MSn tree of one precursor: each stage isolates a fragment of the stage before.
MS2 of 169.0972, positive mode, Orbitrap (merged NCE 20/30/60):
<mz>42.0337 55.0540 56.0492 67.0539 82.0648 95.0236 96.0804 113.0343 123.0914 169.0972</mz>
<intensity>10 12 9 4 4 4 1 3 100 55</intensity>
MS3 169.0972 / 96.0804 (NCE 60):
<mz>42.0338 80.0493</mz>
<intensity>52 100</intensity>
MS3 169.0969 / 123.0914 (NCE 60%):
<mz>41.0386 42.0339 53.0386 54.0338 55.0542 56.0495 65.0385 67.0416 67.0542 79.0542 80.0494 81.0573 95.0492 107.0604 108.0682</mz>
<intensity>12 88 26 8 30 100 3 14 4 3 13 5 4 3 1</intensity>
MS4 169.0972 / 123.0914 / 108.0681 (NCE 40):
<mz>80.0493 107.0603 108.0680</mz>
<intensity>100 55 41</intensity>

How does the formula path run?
C8H13N2O2+, minus CH2O2 gives C7H11N2+, minus CH3 gives C6H8N2+
ADDUCT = [M+H]+
FORMULA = C8H12N2O2
SMILES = Cc1nn(CC(=O)O)c(C)c1C
